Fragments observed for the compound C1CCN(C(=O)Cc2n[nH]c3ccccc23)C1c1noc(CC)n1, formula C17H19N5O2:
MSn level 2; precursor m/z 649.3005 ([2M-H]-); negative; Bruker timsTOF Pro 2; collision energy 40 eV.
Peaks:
324.147 100 C17H18N5O2-
97.041 45 C4H5N2O-
251.094 12
174.067 8 C9H8N3O-
187.086 5 C11H11N2O-
157.040 5 C9H5N2O-
